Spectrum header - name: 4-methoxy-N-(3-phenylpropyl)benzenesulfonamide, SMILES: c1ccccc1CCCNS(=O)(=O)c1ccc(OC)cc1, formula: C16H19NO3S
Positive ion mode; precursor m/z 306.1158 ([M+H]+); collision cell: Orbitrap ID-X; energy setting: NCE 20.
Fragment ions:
# Major (above 30% of base peak)
171.0110 [C7H7O3S+]
# Moderate (5-30%)
123.0440	134.0964 [C9H12N+]
# Minor (below 5%)
91.0541 [C7H7+]	125.0596
